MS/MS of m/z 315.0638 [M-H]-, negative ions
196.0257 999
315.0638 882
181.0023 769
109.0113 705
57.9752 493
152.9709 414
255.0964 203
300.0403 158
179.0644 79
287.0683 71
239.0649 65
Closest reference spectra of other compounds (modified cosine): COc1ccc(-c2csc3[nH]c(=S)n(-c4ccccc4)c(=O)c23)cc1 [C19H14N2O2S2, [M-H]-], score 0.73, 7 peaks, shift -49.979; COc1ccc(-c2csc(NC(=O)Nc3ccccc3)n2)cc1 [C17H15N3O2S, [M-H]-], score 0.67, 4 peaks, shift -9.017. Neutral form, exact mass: 316.0704. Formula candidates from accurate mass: C11H19F2O4PS (+0.3 ppm), C10H13ClF4N4O (-1.0 ppm), C16H16N2OS2 (+2.1 ppm), C21H13FS (-3.6 ppm), C15H12F4O3 (-3.7 ppm); 37 CHNOPSFCl formulas within 5 ppm. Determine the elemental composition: C16H16N2OS2. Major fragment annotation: 300.0403 C15H12N2OS2-; 287.0683 C15H15N2S2-. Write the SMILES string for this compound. O=c1c2c(CC(C)C)csc2[nH]c(=S)n1-c1ccccc1. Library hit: 5-isobutyl-3-phenyl-2-thioxo-2,3-dihydrothieno[2,3-d]pyrimidin-4(1H)-one. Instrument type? Orbitrap ID-X. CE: 45% (normalized).
